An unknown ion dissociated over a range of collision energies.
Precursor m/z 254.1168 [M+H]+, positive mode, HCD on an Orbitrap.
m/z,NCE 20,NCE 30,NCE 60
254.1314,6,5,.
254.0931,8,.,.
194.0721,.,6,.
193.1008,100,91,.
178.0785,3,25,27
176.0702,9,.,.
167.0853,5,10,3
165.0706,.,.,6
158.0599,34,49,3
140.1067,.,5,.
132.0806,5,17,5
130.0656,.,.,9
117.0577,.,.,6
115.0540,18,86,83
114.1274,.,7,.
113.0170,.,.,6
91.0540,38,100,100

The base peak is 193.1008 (C15H13+) when the collision energy is low and 91.0540 (C7H7+) when it is high.
fragments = 193.1008 C15H13+, 178.0785 C14H10+, 158.0599 C10H8NO+, 132.0806 C9H10N+, 115.0540 C9H7+, 91.0540 C7H7+
formula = C16H15NO2
smiles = c1ccc(C(c2ccccc2)C2COC(=O)N2)cc1
